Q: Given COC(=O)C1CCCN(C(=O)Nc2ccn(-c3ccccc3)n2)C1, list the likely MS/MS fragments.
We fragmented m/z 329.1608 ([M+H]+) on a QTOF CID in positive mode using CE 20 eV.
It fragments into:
84.0813,24
112.0759,83
142.0867,281
144.1024,822
170.0816,330
186.0666,608
297.1350,36
329.1611,999
Ion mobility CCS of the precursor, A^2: 179.4
